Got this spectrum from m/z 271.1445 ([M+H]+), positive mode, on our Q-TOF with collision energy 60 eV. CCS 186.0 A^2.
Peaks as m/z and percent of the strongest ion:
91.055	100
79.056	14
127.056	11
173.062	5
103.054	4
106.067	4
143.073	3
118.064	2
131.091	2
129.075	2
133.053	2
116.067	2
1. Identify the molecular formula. C16H18N2O2
2. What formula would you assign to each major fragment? 103.054 C8H7+, 91.055 C7H7+, 79.056 C6H7+
3. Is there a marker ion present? 91.055 = benzyl/tropylium
4. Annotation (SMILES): o1ncc(CNC(=O)C(CC=C)c2ccccc2)c1C
